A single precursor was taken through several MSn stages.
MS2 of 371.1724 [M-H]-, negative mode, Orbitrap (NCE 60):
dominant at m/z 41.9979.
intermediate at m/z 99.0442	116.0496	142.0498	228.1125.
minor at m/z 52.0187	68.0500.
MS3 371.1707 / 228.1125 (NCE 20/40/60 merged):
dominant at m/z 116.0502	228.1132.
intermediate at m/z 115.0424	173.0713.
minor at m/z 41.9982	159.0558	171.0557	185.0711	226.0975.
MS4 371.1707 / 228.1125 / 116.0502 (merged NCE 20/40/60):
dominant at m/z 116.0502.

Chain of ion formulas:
C19H23N4O4-, minus C6H9NO3 gives C13H14N3O-, minus C5H8N2O gives C8H6N-
{"formula": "C19H24N4O4", "smiles": "CC(C)C(NC(=O)N1CCN(C(=O)c2cc3ccccc3[nH]2)CC1)C(=O)O", "name": "N-{[4-(1H-indol-2-ylcarbonyl)piperazin-1-yl]carbonyl}-L-valine"}
